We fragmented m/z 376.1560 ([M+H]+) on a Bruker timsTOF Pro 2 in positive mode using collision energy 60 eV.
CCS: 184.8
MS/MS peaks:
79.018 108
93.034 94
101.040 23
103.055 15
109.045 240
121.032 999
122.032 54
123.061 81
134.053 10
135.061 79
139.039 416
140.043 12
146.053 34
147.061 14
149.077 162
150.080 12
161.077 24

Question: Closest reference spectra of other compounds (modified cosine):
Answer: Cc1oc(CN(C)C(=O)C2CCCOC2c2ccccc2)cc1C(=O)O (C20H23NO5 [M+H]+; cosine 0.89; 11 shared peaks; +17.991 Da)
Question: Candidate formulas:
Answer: C20H22FNO5 (+1.4 ppm), C14H23FN5O4P (+4.1 ppm), C14H24F3NO7 (-4.7 ppm), C13H22F5N5S (-7.7 ppm); 87 CHNOPSFCl formulas within 10 ppm
Question: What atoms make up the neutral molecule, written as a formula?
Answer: C20H22FNO5
Question: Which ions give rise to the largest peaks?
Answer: 149.077 C10H10F+; 139.039 C7H7O3+; 109.045 C7H6F+
Question: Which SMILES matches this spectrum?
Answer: Cc1oc(CN(C)C(=O)C2(c3ccc(F)cc3)CCOCC2)cc1C(=O)O
Question: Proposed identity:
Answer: 5-({1-[4-(4-fluorophenyl)oxan-4-yl]-N-methylformamido}methyl)-2-methylfuran-3-carboxylic acid
